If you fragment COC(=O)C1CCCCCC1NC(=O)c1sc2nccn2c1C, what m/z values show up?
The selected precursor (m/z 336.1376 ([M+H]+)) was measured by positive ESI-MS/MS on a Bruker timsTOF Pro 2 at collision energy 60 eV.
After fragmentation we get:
71.9906:8 80.0498:3[C5H6N+] 93.0456:24 95.0610:8 95.0860:6[C7H11+] 98.0063:4 99.0020:20 100.0094:23 101.0170:5 106.0534:13 110.0069:4 111.0021:10 112.0220:6 137.0177:82[C6H5N2S+] 139.0333:100[C6H7N2S+] 164.0288:9[C7H6N3S+] 165.0124:30[C7H5N2OS+] 182.0396:5[C7H8N3OS+] 208.0179:12
CCS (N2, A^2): 183.7
